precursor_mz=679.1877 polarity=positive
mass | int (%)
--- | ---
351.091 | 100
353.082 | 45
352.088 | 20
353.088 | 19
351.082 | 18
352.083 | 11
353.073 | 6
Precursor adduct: [2M+Na]+
Proposed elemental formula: C15H18ClFN2O3
What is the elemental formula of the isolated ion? C30H36Cl2F2N4NaO6+
Instrument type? Bruker timsTOF Pro 2
Energy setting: 20 eV
Collision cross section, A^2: 247.7
